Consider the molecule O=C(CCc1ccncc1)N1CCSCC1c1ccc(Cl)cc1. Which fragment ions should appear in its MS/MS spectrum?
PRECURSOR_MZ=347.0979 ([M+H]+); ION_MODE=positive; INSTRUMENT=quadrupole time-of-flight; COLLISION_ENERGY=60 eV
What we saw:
mz | Relative intensity % | Annotation
106.065 | 100 | C7H8N+
77.039 | 7 | C6H5+
138.037 | 6 | C7H8NS+
134.019 | 6 | C8H6S+
78.034 | 4 | C5H4N+
93.057 | 3 | C6H7N+
79.054 | 3 | C6H7+
80.049 | 3 | C5H6N+
104.050 | 2 | C7H6N+
105.057 | 2 | C7H7N+
CCS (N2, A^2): 179.6
